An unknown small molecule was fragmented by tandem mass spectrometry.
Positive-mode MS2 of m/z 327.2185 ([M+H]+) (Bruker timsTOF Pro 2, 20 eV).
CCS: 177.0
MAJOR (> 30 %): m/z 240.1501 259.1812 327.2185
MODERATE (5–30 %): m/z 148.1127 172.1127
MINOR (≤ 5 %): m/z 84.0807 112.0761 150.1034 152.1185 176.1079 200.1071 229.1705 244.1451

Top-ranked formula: C19H26N4O. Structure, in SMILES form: CC(C)NC(=O)C(c1ccccc1)N1CCCC1Cn1cccn1.
